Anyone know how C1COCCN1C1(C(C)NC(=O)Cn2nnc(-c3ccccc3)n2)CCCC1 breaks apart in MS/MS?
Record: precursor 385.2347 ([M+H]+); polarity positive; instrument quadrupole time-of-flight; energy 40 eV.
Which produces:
67.054/6 <C5H7+> | 88.076/29 <C4H10NO+> | 93.070/4 <C7H9+> | 95.086/75 <C7H11+> | 99.056/4
104.050/19 | 110.097/2 <C7H12N+> | 114.092/3 <C6H12NO+> | 119.061/9 | 131.061/50
148.087/44 | 149.071/13 <C8H9N2O+> | 154.123/5 <C9H16NO+> | 174.102/14 | 176.082/34
182.154/100 <C11H20NO+> | 242.166/10 | 270.159/2
Collision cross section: 192.8
